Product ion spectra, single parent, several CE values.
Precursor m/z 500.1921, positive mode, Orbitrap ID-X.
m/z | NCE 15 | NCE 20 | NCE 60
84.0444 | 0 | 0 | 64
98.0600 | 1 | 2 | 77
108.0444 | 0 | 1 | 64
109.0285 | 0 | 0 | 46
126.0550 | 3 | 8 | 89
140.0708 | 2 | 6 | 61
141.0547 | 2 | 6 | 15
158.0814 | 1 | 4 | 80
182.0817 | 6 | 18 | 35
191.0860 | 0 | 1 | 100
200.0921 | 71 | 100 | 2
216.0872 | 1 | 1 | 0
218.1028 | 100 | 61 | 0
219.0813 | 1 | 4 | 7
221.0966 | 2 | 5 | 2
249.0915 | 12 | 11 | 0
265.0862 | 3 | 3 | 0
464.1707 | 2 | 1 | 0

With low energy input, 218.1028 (C9H16NO5+) is the prominent product ion; with high energy input, 191.0860 (C15H11+) is.
ADDUCT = [M+H]+
FORMULA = C26H29NO9
CLASS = Organooxygen compounds / Carbohydrates and carbohydrate conjugates
SMILES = COCC1OC(OC2OC(=O)C(C(O)c3ccccc3)=C2c2ccccc2)C(NC(C)=O)C(O)C1O
